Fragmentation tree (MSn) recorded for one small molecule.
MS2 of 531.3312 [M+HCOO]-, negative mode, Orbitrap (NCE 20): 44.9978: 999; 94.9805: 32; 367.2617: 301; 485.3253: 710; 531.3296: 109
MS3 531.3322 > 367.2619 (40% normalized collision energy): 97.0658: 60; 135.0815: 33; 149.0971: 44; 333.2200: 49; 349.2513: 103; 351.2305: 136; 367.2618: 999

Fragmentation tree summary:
C31H47O7- -(C6H12O5)-> C25H35O2-
Molecular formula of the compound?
C30H46O5
Class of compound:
Triterpenoids
So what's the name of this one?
11-Anhydro-16-oxoalisol A
SMILES:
CC(CC(O)C(O)C(C)(C)O)C1=C2C=CC3C4(C)CCC(=O)C(C)(C)C4CCC3(C)C2(C)CC1=O
